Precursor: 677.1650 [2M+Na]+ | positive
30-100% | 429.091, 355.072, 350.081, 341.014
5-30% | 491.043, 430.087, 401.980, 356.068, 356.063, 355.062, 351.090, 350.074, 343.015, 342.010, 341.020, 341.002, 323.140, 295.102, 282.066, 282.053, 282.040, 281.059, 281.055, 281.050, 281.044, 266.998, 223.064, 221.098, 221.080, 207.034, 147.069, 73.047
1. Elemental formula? C16H13F4NO2
2. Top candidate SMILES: CC(NC(=O)c1ccccc1OC(F)F)c1ccc(F)cc1F
3. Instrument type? Bruker timsTOF Pro 2
4. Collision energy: 40 eV
5. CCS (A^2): 239.5
